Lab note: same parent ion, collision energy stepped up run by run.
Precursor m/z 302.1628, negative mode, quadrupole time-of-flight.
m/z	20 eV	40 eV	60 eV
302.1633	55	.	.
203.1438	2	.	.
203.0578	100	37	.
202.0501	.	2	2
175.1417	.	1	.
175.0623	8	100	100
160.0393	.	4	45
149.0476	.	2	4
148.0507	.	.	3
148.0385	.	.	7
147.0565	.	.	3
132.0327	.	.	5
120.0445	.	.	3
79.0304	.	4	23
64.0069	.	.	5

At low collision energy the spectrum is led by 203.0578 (C9H7N4O2-); at high energy, 175.0623 (C8H7N4O-) takes over.
Adduct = [M-H]-
Fragments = 203.0578 C9H7N4O2-; 175.0623 C8H7N4O-
Formula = C15H21N5O2
Smiles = CCN(C(=O)CCc1nc2c(cnn2C)c(=O)[nH]1)C1CCC1
